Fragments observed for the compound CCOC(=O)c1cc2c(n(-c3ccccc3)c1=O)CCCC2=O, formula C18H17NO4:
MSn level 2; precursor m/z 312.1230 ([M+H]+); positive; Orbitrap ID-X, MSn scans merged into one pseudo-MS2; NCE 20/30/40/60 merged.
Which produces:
154.0650:11[C11H8N+] 167.0729:17[C12H9N+] 182.0600:12[C12H8NO+] 220.0757:8[C15H10NO+] 238.0862:21[C15H12NO2+] 266.0811:50[C16H12NO3+] 284.0918:100[C16H14NO4+] 312.1233:12[C18H18NO4+]
